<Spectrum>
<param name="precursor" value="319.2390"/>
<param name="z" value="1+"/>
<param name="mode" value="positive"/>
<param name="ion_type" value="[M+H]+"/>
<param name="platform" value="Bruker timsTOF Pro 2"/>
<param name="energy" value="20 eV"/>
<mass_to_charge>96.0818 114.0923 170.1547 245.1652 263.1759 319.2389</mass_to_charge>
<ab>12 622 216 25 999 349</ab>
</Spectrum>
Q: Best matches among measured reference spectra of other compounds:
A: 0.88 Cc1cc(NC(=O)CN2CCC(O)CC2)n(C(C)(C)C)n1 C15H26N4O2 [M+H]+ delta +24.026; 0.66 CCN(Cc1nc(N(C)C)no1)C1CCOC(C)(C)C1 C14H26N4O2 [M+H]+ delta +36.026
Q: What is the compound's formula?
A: C19H30N2O2
Q: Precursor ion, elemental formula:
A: C19H31N2O2+
Q: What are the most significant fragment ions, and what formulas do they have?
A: 263.1759 C15H23N2O2+, 170.1547 C10H20NO+, 114.0923 C6H12NO+
Q: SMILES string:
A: CCc1ccc(NC(=O)C(C)N2CCC(OC(C)(C)C)C2)cc1
Q: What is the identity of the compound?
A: 2-[(3S)-3-(tert-butoxy)pyrrolidin-1-yl]-N-(4-ethylphenyl)propanamide
